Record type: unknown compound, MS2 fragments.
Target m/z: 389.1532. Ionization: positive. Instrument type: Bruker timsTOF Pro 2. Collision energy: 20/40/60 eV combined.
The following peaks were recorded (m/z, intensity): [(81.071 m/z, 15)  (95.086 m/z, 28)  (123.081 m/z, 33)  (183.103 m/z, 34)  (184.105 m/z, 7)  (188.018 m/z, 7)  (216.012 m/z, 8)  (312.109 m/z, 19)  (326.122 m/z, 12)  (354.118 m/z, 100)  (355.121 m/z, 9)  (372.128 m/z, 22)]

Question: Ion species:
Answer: [M+NH4]+
Question: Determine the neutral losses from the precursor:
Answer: H3N (ammonia from the adduct) to 372.128
Question: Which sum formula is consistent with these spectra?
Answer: C17H22FNO5S
Question: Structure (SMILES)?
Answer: Fc1ccc(S(C)(=O)=O)cc1NC(=O)CC1(CC(=O)O)CCCCC1
Question: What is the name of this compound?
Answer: 2-(1-{[(2-fluoro-5-methanesulfonylphenyl)carbamoyl]methyl}cyclohexyl)acetic acid
